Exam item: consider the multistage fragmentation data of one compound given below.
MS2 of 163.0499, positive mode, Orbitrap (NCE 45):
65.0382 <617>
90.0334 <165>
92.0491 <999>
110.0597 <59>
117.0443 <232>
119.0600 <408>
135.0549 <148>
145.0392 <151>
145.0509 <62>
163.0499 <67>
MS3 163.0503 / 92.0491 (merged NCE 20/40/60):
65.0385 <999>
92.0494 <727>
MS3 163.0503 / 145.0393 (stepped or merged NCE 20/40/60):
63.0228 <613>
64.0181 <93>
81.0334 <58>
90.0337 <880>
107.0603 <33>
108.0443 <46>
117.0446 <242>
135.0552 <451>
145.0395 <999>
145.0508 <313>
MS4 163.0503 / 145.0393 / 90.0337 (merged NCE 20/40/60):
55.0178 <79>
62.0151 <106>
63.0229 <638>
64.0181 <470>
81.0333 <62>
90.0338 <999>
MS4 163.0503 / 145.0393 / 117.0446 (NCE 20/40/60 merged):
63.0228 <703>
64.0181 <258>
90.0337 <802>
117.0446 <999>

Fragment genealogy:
C8H7N2O2+, minus H2O gives C8H5N2O+, minus C2HNO gives C6H4N+
C8H7N2O2+, minus H2O gives C8H5N2O+, minus CO gives C7H5N2+
1. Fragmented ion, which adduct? [M+H]+
2. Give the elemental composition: C8H6N2O2
3. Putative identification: 1H-Indazole-4-carboxylic Acid
4. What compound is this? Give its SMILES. O=C(O)c1cccc2[nH]ncc12
